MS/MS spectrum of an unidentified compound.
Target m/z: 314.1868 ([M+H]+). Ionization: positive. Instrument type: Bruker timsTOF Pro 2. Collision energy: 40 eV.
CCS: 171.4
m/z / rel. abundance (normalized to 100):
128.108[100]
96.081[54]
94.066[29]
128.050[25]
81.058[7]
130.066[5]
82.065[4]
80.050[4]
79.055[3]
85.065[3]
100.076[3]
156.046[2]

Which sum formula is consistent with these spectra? C18H23N3O2
Moieties: amide, methoxy, tertiary amine, benzene ring, pyridine, pyrrolidine
Structure, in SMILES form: COC1CC(CN(C)C(=O)c2nccc3ccccc23)N(C)C1
